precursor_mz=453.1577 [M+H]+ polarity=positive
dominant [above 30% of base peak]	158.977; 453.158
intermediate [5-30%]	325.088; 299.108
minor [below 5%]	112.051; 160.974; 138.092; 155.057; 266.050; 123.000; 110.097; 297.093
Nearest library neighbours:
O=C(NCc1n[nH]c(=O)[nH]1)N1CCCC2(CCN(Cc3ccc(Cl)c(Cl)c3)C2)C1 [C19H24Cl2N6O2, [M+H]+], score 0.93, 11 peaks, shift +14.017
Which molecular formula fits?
C20H26Cl2N6O2
Loss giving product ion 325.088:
C4H8N4O
Proposed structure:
Cn1c(CNC(=O)N2CCCC3(CCN(Cc4ccc(Cl)c(Cl)c4)C3)C2)n[nH]c1=O
MS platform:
Bruker timsTOF Pro 2
Which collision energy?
20/40/60 eV combined
CCS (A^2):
198.5
